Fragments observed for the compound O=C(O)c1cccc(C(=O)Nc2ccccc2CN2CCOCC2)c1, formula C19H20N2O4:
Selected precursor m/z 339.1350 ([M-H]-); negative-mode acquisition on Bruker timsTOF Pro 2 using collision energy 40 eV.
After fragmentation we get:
[146.0609 29 | 196.0767 43 | 210.0924 16 | 223.0876 61 | 237.1034 32 | 251.1184 34 | 265.1350 28 | 295.1455 100]
CCS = 181.4
